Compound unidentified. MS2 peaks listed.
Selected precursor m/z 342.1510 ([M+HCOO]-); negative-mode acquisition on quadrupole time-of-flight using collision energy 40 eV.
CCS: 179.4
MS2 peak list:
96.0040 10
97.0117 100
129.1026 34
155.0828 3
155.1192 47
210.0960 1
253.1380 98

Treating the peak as [M+HCOO]- leaves a neutral of 342.1510 - 44.9982 = 297.1528 Da.
Mass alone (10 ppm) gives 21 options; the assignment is C14H23N3O2S, error +5.7 ppm, RDBE 5.
Explained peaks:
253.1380 C13H21N2OS-, loss of C2H3NO3
155.1192 C8H15N2O-, loss of C7H9NO3S
129.1026 C6H13N2O-, loss of C9H11NO3S
97.0117 C5H5S-, loss of C10H19N3O4
96.0040 C5H4S-, loss of C10H20N3O4
Conclusion: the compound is N(C(N)=O)C(C(=O)NC(C)Cc1cccs1)C(C)CC, formula C14H23N3O2S.
